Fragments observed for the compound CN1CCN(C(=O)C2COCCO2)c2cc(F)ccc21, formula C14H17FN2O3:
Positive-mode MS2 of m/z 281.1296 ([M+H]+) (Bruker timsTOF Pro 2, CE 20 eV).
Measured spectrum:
87.044:41[C4H7O2+] 152.076:5[C8H9FN2+] 166.090:16[C9H11FN2+] 167.099:100[C9H12FN2+] 191.098:5[C11H12FN2+] 253.136:4[C13H18FN2O2+] 281.130:13[C14H18FN2O3+]
